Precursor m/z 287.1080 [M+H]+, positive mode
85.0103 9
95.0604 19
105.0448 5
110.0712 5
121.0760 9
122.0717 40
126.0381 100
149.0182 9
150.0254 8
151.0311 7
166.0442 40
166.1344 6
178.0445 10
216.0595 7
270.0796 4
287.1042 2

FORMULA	C13H14N6S
PRECURSOR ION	C13H15N6S+
FRAGMENTS	166.0442 C7H8N3S+, 122.0717 C6H8N3+, 95.0604 C5H7N2+
SMILES	c1(C)csc2ncnc(N3Cc4c(N)nn(C)c4C3)c12
INSTRUMENT	Bruker timsTOF Pro 2
COLLISION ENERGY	40 eV
CCS	164.1
